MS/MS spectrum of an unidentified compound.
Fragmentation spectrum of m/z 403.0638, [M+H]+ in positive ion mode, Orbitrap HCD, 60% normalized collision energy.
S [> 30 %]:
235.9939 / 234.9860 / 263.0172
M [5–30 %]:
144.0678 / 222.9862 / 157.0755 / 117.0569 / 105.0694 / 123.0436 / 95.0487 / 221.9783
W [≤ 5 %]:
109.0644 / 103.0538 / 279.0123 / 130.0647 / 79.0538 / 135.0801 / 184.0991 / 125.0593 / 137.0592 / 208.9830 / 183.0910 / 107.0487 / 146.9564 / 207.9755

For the [M+H]+ case the neutral comes to 403.0638 - 1.0073 = 402.0565 Da.
Allowing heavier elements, C19H19BrN2O3 fits at -3.4 ppm (RDBE 11).
Identify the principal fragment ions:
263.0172 C12H12BrN2+, loss of C7H8O3
235.9939 C10H9BrN2+, loss of C9H11O3
234.9860 C10H8BrN2+, loss of C9H12O3
222.9862 C9H8BrN2+, loss of C10H12O3
157.0755 C10H9N2+, loss of C9H11BrO3
144.0678 C9H8N2+, loss of C10H12BrO3
105.0694 C8H9+, loss of C11H11BrN2O3
Parts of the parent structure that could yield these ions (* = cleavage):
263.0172 *CC(*)Cn1cnc(-c2ccc(Br)cc2)c1
235.9939 *Cn1cnc(-c2ccc(Br)cc2)c1
234.9860 *Cn1cnc(-c2ccc(Br)cc2)c1
222.9862 *n1cnc(-c2ccc(Br)cc2)c1
Pretty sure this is COc1ccc(OCC(O)Cn2cnc(-c3ccc(Br)cc3)c2)cc1 - formula checks out as C19H19BrN2O3.
